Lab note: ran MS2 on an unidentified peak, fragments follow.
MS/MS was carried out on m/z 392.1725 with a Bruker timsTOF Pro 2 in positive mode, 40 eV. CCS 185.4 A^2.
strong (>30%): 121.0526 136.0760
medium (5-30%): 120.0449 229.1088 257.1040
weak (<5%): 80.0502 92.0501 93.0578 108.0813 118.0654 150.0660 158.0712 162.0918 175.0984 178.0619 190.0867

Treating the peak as [M+H]+ leaves a neutral of 392.1725 - 1.0073 = 391.1652 Da.
100 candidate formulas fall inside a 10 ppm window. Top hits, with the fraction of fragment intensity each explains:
C18H22FN5O4 -0.9 ppm, 100%
C21H21N5O3 +2.0 ppm, 100%
C19H26N3O4P -2.2 ppm, 100%
C20H26ClN3O3 -2.7 ppm, 100%
Coverage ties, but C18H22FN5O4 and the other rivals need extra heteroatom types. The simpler C21H21N5O3 is right (+2.0 ppm; RDBE 14).
Taking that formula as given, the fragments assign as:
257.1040 C13H13N4O2+, loss of C8H9NO
229.1088 C12H13N4O+, loss of C9H9NO2
175.0984 C9H11N4+, loss of C12H11NO3
150.0660 C7H8N3O+, loss of C14H14N2O2
136.0760 C8H10NO+, loss of C13H12N4O2
120.0449 C7H6NO+, loss of C14H16N4O2
Fragment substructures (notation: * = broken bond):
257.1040 *C(=O)CC(*)C(=O)Nc1cnn(Cc2ccncc2)c1
175.0984 *Nc1cnn(Cc2ccncc2)c1
136.0760 *CN(*)c1ccccc1OC
120.0449 *N(*)c1ccccc1OC
Everything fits COc1ccccc1N1CC(C(=O)Nc2cnn(Cc3ccncc3)c2)CC1=O, a C21H21N5O3 molecule.
